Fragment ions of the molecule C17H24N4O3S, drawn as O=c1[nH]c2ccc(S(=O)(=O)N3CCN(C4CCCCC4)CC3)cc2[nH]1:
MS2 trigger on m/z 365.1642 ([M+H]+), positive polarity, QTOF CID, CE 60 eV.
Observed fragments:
70.066   3 C4H8N+
82.065   4 C5H8N+
83.060   6 C4H7N2+
83.086   11 C6H11+
85.076   88 C4H9N2+
87.092   31 C4H11N2+
96.081   6 C6H10N+
97.076   5 C5H9N2+
99.092   3 C5H11N2+
105.045   38 C6H5N2+
110.084   3 C6H10N2+
110.097   2 C7H12N+
112.113   24 C7H14N+
121.041   3
124.112   11 C8H14N+
125.108   47 C7H13N2+
126.128   30 C8H16N+
133.041   100 C7H5N2O+
135.055   12 C7H7N2O+
149.035   30
